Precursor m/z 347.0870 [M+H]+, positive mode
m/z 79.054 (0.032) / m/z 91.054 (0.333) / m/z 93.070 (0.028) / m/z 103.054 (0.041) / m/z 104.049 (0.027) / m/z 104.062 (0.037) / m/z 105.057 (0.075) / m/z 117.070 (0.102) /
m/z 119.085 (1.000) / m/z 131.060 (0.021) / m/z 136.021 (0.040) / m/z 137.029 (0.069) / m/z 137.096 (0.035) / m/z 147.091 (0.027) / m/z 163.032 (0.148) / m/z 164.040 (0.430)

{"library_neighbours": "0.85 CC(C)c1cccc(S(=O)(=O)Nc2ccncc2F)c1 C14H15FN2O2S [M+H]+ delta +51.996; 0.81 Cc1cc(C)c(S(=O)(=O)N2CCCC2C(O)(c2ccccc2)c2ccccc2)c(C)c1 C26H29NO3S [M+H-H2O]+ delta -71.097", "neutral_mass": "346.0810", "candidate_formulas": "C12H19ClN6S2 (-1.1 ppm), C7H11ClF4N10 (+1.3 ppm), C14H14ClF3N4O (-3.2 ppm), C17H18N2O2S2 (-3.6 ppm); 55 CHNOPSFCl formulas within 5 ppm", "formula": "C17H18N2O2S2", "fragments": "164.040 C8H8N2S+; 163.032 C8H7N2S+; 137.029 C7H7NS+; 136.021 C7H6NS+; 119.085 C9H11+; 117.070 C9H9+; 104.062 C8H8+; 103.054 C8H7+", "smiles": "Cc1cc(C)c(S(=O)(=O)Nc2nc3c(C)cccc3s2)c(C)c1", "instrument": "Orbitrap ID-X", "collision_energy": "60% (normalized)"}
